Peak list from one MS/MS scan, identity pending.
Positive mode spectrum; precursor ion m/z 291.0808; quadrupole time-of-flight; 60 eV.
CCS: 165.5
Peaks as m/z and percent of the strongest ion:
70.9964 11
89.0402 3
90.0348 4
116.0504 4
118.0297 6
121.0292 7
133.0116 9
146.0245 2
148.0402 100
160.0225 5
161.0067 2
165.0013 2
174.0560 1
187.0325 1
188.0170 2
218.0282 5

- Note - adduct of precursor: [M+H]+
- Determine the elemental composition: C14H14N2O3S
- Structure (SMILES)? c1cc2c(cc1-c1nc(CC(=O)NCC)cs1)OCO2
- State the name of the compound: 2-[2-(1,3-dioxaindan-5-yl)-1,3-thiazol-4-yl]-N-ethylacetamide
